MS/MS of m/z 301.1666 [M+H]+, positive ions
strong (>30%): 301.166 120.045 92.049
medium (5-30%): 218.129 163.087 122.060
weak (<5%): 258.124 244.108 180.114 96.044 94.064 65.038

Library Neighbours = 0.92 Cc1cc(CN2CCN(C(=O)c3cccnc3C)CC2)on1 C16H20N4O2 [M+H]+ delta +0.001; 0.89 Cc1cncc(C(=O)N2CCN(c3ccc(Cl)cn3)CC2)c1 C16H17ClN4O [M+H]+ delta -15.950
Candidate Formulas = C13H21FN4O3 (-1.5 ppm), C16H20N4O2 (+2.3 ppm), C10H22F2N4O4 (-5.3 ppm); 25 CHNOPSFCl formulas within 10 ppm
Formula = C16H20N4O2
Precursor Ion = C16H21N4O2+
Smiles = Cc1ccc(C(=O)N2CCN(Cc3cc(C)no3)CC2)cn1
Instrument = Bruker timsTOF Pro 2
Collision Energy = stepped 20/40/60 eV
Ccs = 166.2
